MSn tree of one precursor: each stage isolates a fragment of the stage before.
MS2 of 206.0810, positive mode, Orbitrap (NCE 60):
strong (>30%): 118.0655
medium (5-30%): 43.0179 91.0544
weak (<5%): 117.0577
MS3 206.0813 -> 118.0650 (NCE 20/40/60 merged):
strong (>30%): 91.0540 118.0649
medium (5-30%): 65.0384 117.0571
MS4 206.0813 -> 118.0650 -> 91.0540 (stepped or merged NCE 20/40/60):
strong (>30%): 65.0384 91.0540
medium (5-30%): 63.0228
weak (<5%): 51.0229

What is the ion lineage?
C11H12NO3+ -(C3H4O3)-> C8H8N+ -(CHN)-> C7H7+
State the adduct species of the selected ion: [M+H]+
What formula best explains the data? C11H11NO3
Can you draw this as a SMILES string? CC(=O)N1c2ccccc2CC1C(=O)O
